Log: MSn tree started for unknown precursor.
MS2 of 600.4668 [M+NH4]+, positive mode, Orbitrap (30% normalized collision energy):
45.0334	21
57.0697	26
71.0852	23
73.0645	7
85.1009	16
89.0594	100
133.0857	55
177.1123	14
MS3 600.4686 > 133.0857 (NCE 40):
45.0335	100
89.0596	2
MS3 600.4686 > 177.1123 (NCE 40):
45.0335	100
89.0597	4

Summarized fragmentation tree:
C30H66NO10+ -(C24H53NO7)-> C6H13O3+
C30H66NO10+ -(C22H49NO6)-> C8H17O4+
Proposed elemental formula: C30H62O10. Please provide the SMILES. CCCCCCCCCCCCOCCOCCOCCOCCOCCOCCOCCOCCOCCO. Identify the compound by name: Polidocanol.
